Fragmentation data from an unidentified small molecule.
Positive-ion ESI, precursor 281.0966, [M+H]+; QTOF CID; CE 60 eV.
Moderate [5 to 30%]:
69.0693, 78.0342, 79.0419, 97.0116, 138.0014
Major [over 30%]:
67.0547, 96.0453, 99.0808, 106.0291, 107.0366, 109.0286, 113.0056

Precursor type [M+H]+; M(neutral) = 281.0966 - 1.0073 = 280.0893 Da.
With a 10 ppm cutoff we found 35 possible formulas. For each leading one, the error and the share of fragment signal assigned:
C13H16N2O3S +4.1 ppm, 100%
C7H17N6O2PS +7.8 ppm, 100%
C8H14F2N6OS -8.8 ppm, 100%
Result: C13H16N2O3S (+4.1 ppm, RDBE 7). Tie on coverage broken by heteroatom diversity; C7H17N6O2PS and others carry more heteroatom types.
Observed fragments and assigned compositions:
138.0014 C6H4NOS+, loss of C7H13NO2
113.0056 C5H5OS+, loss of C8H12N2O2
99.0808 C6H11O+, loss of C7H6N2O2S
97.0116 C5H5S+, loss of C8H12N2O3
69.0693 C5H9+, loss of C8H8N2O3S
67.0547 C5H7+, loss of C8H10N2O3S
We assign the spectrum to rac-2-{[(1R,2R)-2-methoxycyclopentyl]sulfanyl}-5-(2-methylfuran-3-yl)-1,3,4-oxadiazole, formula C13H16N2O3S, SMILES COC1CCCC1Sc1nnc(-c2ccoc2C)o1.
